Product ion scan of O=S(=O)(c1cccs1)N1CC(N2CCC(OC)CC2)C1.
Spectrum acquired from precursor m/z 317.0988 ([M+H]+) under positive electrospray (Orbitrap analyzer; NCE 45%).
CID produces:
146.956 [100] = C4H3O2S2+; 110.096 [27] = C7H12N+; 209.016 [24]; 166.077 [24]; 317.098 [22] = C13H21N2O3S2+; 111.026 [18]; 122.096 [15] = C8H12N+; 178.043 [12]; 96.080 [11] = C6H10N+; 137.107 [9] = C8H13N2+; 44.049 [9] = C2H6N+
